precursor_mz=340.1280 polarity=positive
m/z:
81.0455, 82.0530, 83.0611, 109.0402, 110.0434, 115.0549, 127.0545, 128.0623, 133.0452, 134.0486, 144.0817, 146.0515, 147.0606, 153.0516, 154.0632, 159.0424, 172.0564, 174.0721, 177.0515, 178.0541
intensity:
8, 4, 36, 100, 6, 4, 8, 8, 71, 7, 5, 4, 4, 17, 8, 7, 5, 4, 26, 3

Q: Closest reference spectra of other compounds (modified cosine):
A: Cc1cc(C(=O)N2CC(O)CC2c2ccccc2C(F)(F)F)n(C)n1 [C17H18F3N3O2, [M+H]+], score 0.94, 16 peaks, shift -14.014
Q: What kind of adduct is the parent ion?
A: [M+H]+
Q: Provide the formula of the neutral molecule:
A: C16H16F3N3O2
Q: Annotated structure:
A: Cn1nccc1C(=O)N1CC(O)CC1c1ccccc1C(F)(F)F
Q: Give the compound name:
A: 1-(1-methyl-1H-pyrazole-5-carbonyl)-5-[2-(trifluoromethyl)phenyl]pyrrolidin-3-ol
Q: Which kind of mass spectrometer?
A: Bruker timsTOF Pro 2
Q: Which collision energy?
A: 60 eV
Q: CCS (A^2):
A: 169.0
